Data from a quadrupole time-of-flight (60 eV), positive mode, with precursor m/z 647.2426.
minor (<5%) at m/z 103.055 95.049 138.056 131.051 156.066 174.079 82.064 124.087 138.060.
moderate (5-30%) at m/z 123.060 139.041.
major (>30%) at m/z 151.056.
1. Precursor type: [2M+H]+
2. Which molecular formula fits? C16H18FNO5
3. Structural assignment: O=C(NC1CCOc2c(F)cccc21)C1=CC(O)C(O)C(O)C1
